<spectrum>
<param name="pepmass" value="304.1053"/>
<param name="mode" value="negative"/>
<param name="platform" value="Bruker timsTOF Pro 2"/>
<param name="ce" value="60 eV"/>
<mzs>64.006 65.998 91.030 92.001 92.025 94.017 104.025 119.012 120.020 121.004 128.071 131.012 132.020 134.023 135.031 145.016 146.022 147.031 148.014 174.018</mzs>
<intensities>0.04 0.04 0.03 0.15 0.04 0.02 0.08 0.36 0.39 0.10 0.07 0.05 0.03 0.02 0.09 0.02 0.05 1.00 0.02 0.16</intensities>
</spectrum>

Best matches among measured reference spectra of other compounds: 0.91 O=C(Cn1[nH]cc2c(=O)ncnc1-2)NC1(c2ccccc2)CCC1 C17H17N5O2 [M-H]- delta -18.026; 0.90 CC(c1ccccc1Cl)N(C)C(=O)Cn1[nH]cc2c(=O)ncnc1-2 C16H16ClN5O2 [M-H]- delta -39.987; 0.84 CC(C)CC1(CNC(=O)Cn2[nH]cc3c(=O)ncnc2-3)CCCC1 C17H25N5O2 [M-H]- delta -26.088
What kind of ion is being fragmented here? [M-H]-
Which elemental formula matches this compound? C13H15N5O4
What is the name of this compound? rac-(2R,5R)-5-methyl-1-(2-{4-oxo-1H,2H,4H-pyrazolo[3,4-d]pyrimidin-1-yl}acetyl)pyrrolidine-2-carboxylic acid
Structure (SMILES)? CC1CCC(C(=O)O)N1C(=O)Cn1[nH]cc2c(=O)ncnc1-2
